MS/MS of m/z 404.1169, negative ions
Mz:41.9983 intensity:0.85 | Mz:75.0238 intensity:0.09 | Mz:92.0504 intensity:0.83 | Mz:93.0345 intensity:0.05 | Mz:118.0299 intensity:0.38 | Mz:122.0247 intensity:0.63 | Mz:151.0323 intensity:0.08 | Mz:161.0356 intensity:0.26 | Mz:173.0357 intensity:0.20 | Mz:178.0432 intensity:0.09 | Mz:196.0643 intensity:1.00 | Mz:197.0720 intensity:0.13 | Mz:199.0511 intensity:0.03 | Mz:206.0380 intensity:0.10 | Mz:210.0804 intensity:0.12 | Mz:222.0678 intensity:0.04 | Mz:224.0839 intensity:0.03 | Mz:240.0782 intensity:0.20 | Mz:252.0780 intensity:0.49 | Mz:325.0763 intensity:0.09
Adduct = [M-H]-
Neutral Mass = 405.1244
Formula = C23H20ClN3O2
Fragments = 252.0780 C14H10N3O2-; 240.0782 C13H10N3O2-; 197.0720 C12H9N2O-; 173.0357 C9H5N2O2-; 161.0356 C8H5N2O2-; 118.0299 C7H4NO-; 92.0504 C6H6N-; 41.9983 CNO-
Smiles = C(=O)(NCC1(c2ccc(Cl)cc2)CC1)c1ccc(NC(=O)c2ccncc2)cc1
Instrument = Orbitrap ID-X
Collision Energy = 60% (normalized)
